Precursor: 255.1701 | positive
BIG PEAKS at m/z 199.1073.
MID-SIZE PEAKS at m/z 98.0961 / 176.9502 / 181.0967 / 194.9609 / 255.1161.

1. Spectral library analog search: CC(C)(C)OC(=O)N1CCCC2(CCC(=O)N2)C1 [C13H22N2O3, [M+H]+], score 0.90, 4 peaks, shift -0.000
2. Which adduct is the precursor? [M+H]+
3. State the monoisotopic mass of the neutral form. 254.1630
4. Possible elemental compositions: C11H24F2N2S (0.0 ppm), C13H22N2O3 (-0.9 ppm), C8H23ClN6O (+2.5 ppm), C7H23N6O2P (+3.2 ppm)
5. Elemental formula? C13H22N2O3
6. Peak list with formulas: 199.1073 C9H15N2O3+, 181.0967 C9H13N2O2+, 98.0961 C6H12N+
7. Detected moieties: lactam, carbamate, piperidine
8. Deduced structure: CC(C)(C)OC(=O)N1CCCC2(CNC(=O)C2)C1
9. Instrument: Orbitrap ID-X
10. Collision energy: NCE 20
